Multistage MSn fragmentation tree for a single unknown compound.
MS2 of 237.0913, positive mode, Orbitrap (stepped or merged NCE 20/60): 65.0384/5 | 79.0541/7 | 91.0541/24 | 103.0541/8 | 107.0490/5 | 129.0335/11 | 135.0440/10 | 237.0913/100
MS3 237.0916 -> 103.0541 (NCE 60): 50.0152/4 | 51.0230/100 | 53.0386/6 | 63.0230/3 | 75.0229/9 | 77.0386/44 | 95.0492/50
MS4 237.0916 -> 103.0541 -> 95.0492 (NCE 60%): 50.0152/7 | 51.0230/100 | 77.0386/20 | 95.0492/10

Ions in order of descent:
C16H13O2+ -(C8H6O2)-> C8H7+
Adduct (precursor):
[M+H]+
Anyone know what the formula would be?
C16H12O2
To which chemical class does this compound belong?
Flavones
Q: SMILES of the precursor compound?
Cc1ccc2oc(-c3ccccc3)cc(=O)c2c1
Compound:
6-Methylflavone
